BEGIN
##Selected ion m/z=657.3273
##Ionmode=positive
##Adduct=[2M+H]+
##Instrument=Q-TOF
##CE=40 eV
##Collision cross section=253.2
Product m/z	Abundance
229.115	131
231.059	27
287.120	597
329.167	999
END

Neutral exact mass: 328.1598. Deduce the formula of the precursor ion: C32H45F4N4O6+. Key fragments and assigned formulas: 329.167 C16H23F2N2O3+, 287.120 C13H17F2N2O3+, 229.115 C11H15F2N2O+. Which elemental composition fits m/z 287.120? C13H17F2N2O3+. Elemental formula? C16H22F2N2O3. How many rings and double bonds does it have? 6. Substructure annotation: amide; benzene ring; aryl fluoride. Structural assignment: CC(C)CNC(=O)c1cc(F)c(NC(=O)COC(C)C)c(F)c1.
